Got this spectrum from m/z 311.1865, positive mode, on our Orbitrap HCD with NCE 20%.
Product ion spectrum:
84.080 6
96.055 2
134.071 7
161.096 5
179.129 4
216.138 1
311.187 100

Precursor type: [M+H]+
If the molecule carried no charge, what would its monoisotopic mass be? 310.1794
Which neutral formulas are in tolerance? C18H22N4O (-0.4 ppm), C10H24ClFN8 (-1.4 ppm), C10H26N6O3S (+1.7 ppm), C15H31FOS2 (-2.6 ppm), C11H19FN10 (+4.5 ppm); 12 CHNOPSFCl formulas within 5 ppm
What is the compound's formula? C18H22N4O
Peak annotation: 179.129 C9H15N4+; 161.096 C11H13O+; 134.071 C7H8N3+; 84.080 C5H10N+
Deduced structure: O=C(CCc1ccccc1)N1CCC(Nc2ccncn2)CC1
